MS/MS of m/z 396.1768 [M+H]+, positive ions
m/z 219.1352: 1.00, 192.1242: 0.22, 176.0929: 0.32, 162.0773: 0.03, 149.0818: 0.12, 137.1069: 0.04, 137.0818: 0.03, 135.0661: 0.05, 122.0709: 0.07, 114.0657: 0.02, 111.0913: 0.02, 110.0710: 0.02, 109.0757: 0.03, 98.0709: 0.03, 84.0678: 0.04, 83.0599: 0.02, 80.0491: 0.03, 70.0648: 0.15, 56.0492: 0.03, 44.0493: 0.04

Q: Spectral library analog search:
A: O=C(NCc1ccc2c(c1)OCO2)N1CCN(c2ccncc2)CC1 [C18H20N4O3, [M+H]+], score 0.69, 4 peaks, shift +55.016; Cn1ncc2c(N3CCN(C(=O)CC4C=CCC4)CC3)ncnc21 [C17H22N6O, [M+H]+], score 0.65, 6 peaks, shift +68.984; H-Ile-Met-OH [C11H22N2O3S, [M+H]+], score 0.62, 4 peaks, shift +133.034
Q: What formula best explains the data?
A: C19H21N7O3
Q: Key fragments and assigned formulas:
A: 219.1352 C10H15N6+; 192.1242 C9H14N5+; 176.0929 C8H10N5+; 135.0661 C6H7N4+; 84.0678 C4H8N2+; 80.0491 C5H6N+; 70.0648 C4H8N+; 44.0493 C2H6N+
Q: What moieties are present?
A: urea; benzene ring; piperazine
Q: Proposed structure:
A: Cc1nnc2cc(N3CCN(C(=O)Nc4ccc5c(c4)OCCO5)CC3)cnn12
Q: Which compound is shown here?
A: N-(2,3-DIHYDRO-1,4-BENZODIOXIN-6-YL)-4-{3-METHYL-[1,2,4]TRIAZOLO[4,3-B]PYRIDAZIN-7-YL}PIPERAZINE-1-CARBOXAMIDE
Q: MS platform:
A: Orbitrap ID-X
Q: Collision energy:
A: 60% (normalized)
